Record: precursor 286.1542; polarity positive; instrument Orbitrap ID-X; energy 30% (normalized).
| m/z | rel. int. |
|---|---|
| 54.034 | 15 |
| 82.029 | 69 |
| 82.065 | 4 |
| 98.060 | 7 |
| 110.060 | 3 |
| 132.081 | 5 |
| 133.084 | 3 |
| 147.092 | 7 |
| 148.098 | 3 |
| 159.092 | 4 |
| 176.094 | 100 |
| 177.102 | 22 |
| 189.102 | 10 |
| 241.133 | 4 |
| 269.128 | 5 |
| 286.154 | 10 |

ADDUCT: [M+H]+
NEUTRAL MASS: 285.1477
PRECURSOR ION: C16H20N3O2+
FORMULA: C16H19N3O2
SMILES: CCc1nocc1CNc1ccc2c(c1)CCCC(=O)N2
